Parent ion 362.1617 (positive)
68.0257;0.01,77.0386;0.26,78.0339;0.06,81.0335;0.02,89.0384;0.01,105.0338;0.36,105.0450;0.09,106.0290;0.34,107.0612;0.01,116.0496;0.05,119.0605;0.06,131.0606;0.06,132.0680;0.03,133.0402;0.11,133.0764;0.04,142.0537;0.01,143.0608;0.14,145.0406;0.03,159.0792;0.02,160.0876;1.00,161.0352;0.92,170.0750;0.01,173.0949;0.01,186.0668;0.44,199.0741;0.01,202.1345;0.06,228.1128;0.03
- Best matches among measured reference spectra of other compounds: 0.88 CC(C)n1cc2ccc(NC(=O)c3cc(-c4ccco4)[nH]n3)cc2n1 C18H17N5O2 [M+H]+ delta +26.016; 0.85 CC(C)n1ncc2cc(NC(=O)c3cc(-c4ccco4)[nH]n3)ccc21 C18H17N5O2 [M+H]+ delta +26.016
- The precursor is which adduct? [M+H]+
- Formula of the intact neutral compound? C20H19N5O2
- Main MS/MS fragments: 186.0668 C10H8N3O+; 161.0352 C8H5N2O2+; 160.0876 C9H10N3+
- Key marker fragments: 77.0386 = phenyl
- Structure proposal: CCCn1ccnc1-c1cccc(NC(=O)c2cc(-c3ccco3)[nH]n2)c1
- MS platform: Bruker timsTOF Pro 2
- CE: 60 eV
- CCS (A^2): 194.0
